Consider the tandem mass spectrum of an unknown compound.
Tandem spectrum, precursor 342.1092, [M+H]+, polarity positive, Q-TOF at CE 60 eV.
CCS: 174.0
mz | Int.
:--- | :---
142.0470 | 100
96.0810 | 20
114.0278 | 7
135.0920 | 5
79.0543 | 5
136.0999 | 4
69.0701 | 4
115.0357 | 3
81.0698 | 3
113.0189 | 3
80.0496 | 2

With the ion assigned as [M+H]+, the free molecule has mass 342.1092 - 1.0073 = 341.1019.
Accurate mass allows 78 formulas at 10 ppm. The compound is C15H17F2N3O2S (+2.8 ppm, 8 rings plus double bonds).
Main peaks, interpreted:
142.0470 C7H6F2N+, loss of C8H12N2O2S
136.0999 C8H12N2+, loss of C7H6F2NO2S
135.0920 C8H11N2+, loss of C7H7F2NO2S
115.0357 C6H5F2+, loss of C9H13N3O2S
69.0701 C5H9+, loss of C10H9F2N3O2S
Substructures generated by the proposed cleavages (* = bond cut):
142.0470 *N(C)c1ccc(F)c(F)c1
136.0999 *c1cn2c(n1)CCCC2C
135.0920 *c1cn2c(n1)CCCC2C
115.0357 *c1ccc(F)c(F)c1
These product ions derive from CC1CCCc2nc(S(=O)(=O)N(C)c3ccc(F)c(F)c3)cn21, molecular formula C15H17F2N3O2S.
